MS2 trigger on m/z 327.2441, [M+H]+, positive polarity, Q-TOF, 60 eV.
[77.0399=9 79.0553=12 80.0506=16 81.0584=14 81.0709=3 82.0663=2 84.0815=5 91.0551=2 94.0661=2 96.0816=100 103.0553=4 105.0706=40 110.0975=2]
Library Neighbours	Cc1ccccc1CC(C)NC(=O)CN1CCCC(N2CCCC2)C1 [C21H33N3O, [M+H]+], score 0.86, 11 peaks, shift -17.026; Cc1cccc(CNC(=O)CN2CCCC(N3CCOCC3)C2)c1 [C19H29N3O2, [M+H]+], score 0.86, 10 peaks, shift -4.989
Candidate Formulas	C21H30N2O (+3.1 ppm), C16H30F4N2 (+7.1 ppm), C14H27FN8 (+7.8 ppm); 12 CHNOPSFCl formulas within 10 ppm
Formula	C21H30N2O
Fragments	105.0706 C8H9+, 96.0816 C6H10N+, 80.0506 C5H6N+
Diagnostic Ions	84.0815 = tetrahydropyridinium (piperidine type); 77.0399 = phenyl
Groups	amide, secondary amine, benzene ring, piperidine
Smiles	C1(C(=O)NCC2(c3cccc(C)c3)CCCC2)CC12CCCNC2
Name	N-{[1-(3-methylphenyl)cyclopentyl]methyl}-5-azaspiro[2.5]octane-1-carboxamide
